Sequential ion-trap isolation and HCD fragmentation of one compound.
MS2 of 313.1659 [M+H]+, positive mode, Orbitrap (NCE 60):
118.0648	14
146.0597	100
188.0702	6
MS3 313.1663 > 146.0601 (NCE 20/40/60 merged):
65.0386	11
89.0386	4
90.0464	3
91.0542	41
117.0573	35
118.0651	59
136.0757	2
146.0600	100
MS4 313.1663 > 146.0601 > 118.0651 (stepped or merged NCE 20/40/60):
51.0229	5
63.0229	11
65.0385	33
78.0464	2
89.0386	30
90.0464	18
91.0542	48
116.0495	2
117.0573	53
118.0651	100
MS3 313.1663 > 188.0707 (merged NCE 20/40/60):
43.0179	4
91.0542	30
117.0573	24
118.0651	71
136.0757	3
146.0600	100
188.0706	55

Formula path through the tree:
C17H21N4O2+ -(C8H13N3O)-> C9H8NO+ -(CO)-> C8H8N+
C17H21N4O2+ -(C6H11N3)-> C11H10NO2+
{"formula": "C17H20N4O2", "smiles": "CC(=O)N1CCc2cc(C(=O)Nc3c(C)c(C)nn3C)ccc21"}
